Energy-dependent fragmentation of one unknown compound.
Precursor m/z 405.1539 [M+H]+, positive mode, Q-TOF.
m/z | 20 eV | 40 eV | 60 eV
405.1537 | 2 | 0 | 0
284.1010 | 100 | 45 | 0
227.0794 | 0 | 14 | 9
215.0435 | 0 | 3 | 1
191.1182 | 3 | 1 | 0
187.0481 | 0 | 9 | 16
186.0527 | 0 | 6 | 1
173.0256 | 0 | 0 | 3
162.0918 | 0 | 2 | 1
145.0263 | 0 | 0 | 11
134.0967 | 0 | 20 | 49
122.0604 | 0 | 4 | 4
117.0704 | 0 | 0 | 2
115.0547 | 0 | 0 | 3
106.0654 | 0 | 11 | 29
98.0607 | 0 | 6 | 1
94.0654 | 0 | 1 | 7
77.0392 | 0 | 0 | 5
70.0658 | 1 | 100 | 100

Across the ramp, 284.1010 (C13H13F3N3O+) is the base peak at the low end and 70.0658 (C4H8N+) at the high end.
1. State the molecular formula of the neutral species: C20H19F3N4O2
2. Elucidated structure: C(C)(C)(NCc1nc(-c2cccc(C(F)(F)F)c2)no1)C(=O)Nc1ccccc1
